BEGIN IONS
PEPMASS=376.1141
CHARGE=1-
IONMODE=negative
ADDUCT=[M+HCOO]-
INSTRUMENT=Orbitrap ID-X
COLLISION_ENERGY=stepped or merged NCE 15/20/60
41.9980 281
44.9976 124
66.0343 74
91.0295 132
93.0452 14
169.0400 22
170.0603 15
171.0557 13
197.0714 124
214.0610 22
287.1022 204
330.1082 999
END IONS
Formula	C16H17N3O5
Smiles	O1C(CO)C(O)CC1n1ccc(NC(=O)c2ccccc2)nc1=O
Name	N4-Benzoyl-2'-deoxycytidine
